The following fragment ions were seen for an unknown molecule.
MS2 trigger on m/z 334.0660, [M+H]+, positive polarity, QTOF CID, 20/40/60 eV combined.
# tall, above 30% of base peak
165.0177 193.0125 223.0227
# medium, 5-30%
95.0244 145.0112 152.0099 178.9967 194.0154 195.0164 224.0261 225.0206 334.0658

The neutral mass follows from [M+H]+ as 334.0660 - 1.0073 = 333.0587 Da.
The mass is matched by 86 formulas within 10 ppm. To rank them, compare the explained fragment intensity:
C15H12FN3O3S +1.2 ppm, 100%
C12H13F2N3O4S -2.3 ppm, 100%
C12H10F3N3O5 +4.4 ppm, 100%
The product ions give C15H12FN3O3S and C12H10F3N3O5 the same support; formula: C15H12FN3O3S (+1.2 ppm, RDBE 11).
The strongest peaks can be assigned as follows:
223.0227 C11H8FO2S+, loss of C4H5N3O
193.0125 C10H6FOS+, loss of C5H7N3O2
178.9967 C9H4FOS+, loss of C6H9N3O2
165.0177 C9H6FS+, loss of C6H7N3O3
145.0112 C9H5S+, loss of C6H8FN3O3
95.0244 C4H3N2O+, loss of C11H10FNO2S
Likely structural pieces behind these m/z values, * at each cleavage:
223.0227 *Cc1c(C(=O)OC)sc2cccc(F)c12
193.0125 *Cc1c(C(*)=O)sc2cccc(F)c12
178.9967 *C(=O)c1sc2cccc(F)c2c1*
165.0177 *Cc1c(*)sc2cccc(F)c12
In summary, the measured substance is COC(=O)c1sc2cccc(F)c2c1CNC(=O)c1cnc[nH]1, of composition C15H12FN3O3S.
